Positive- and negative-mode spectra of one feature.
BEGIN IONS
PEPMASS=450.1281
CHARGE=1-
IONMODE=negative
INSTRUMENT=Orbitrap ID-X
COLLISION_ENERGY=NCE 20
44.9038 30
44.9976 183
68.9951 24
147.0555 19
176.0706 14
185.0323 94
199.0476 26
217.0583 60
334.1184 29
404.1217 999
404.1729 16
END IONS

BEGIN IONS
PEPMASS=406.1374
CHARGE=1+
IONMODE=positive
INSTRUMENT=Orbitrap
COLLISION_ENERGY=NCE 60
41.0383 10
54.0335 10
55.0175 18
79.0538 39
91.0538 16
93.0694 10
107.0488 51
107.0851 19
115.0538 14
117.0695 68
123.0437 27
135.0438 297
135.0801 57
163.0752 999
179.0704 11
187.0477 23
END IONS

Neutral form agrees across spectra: 405.1299 from 450.1281 as [M+HCOO]-, 405.1301 from 406.1374 as [M+H]+.
formula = C20H18F3N3O3
fragments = from the [M+HCOO]- precursor, 404.1217 C20H17F3N3O3-
smiles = n1c(C(F)(F)F)n(CC(=O)NCc2ccc3c(c2)OCCCO3)c2ccccc12
name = N-[(3,4-DIHYDRO-2H-1,5-BENZODIOXEPIN-7-YL)METHYL]-2-[2-(TRIFLUOROMETHYL)-1H-1,3-BENZODIAZOL-1-YL]ACETAMIDE
